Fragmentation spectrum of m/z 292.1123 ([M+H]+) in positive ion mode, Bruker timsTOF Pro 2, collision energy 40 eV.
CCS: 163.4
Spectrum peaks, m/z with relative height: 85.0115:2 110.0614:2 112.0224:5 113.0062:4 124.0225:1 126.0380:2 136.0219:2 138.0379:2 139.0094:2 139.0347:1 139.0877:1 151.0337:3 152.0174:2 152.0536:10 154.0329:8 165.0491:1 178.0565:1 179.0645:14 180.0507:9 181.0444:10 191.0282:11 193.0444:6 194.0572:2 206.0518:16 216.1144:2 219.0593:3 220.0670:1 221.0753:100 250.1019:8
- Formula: C14H17N3O2S
- Please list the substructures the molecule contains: amide, pyrrolidine, thiazole
- Deduced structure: CC(=O)N1CCC(c2nc(-c3c(C)noc3C)cs2)C1
